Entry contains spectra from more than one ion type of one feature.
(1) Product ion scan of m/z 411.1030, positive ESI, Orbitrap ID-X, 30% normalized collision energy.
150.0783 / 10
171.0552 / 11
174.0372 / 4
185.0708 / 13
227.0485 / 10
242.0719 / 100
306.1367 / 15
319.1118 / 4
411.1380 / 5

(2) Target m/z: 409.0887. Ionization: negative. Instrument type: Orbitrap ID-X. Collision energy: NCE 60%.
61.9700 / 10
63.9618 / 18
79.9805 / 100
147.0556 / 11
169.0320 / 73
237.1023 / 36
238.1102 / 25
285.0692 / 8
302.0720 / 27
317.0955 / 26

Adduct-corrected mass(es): 410.0957 from 411.1030 as [M+H]+, 410.0960 from 409.0887 as [M-H]-.
formula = C18H22N2O5S2
fragments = from the [M+H]+ precursor, 242.0719 C10H14N2O3S+; 227.0485 C9H11N2O3S+; 150.0783 C8H10N2O+
smiles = COc1ccc(N2CCCS2(=O)=O)cc1NS(=O)(=O)c1ccc(C)cc1C
